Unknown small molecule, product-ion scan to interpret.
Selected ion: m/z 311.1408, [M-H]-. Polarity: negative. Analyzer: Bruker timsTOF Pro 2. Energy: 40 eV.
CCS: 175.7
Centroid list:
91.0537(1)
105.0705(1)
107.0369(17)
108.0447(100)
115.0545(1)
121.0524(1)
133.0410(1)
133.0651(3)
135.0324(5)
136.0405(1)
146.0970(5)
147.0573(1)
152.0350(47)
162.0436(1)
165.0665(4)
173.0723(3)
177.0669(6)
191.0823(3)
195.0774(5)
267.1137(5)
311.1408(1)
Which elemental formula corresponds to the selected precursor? C18H19N2O3-. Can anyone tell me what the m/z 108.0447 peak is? C6H6NO-. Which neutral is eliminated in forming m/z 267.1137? C2H4O. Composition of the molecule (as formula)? C18H20N2O3. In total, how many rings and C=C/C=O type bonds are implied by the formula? 10. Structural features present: amide; benzene ring; pyridine; morpholine. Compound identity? 2-methyl-5-[2-(2-methylphenyl)morpholine-4-carbonyl]-1,4-dihydropyridin-4-one. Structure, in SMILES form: Cc1cc(=O)c(C(=O)N2CCOC(c3ccccc3C)C2)c[nH]1.
